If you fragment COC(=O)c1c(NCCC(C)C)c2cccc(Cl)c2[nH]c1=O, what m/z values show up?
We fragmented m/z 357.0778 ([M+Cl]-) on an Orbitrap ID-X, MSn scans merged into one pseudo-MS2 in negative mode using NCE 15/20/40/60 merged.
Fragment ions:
strong (>30%): 232.0043 261.0797 289.0748 321.1002
medium (5-30%): 179.0144 196.0277 217.0172
weak (<5%): 193.0173
